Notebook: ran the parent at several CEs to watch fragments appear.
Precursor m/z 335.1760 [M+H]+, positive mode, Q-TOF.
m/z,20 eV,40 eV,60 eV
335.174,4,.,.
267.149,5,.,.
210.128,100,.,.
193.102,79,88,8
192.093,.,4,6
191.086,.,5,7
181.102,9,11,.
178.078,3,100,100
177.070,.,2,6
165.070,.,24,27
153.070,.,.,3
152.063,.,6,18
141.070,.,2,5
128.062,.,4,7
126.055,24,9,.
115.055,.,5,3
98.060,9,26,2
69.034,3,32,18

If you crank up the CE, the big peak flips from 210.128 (C15H16N+) to 178.078 (C14H10+).
Question: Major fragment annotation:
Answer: 210.128 C15H16N+; 193.102 C15H13+; 181.102 C14H13+; 178.078 C14H10+; 165.070 C13H9+; 152.063 C12H8+; 126.055 C6H8NO2+; 98.060 C5H8NO+
Question: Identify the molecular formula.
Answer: C21H22N2O2
Question: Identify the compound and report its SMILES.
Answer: O=C(NCC(=O)N1CC=C(c2cccc3ccccc23)CC1)C1CC1
